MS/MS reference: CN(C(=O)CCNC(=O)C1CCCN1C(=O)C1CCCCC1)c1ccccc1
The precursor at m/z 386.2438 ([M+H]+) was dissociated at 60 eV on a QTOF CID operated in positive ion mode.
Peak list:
s > 30 %:
70.065	83.086
m 5–30 %:
108.081
w ≤ 5 %:
162.091
